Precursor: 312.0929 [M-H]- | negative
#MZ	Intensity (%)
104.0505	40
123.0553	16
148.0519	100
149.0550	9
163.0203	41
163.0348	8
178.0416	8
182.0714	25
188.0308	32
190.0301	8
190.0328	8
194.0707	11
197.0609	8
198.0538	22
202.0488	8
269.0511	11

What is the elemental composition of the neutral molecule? C15H15N5OS
Structure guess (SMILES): Cc1nc2c(c(=O)[nH]1)CN(c1ncnc3sc(C)c(C)c13)C2
Instrument: Bruker timsTOF Pro 2
Which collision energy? 60 eV
CCS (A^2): 178.0
